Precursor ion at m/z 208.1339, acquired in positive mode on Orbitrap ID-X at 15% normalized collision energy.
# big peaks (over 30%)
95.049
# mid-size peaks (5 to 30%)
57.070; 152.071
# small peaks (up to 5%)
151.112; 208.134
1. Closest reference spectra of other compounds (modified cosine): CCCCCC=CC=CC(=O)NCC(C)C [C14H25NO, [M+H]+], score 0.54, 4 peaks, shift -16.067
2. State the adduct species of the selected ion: [M+H]+
3. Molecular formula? C12H17NO2
4. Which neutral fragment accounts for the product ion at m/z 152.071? C4H8
5. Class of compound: Benzenoids > Benzene and substituted derivatives > Phenyl methylcarbamates
6. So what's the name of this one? Fenobucarb
7. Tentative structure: CCC(C)c1ccccc1OC(=O)NC
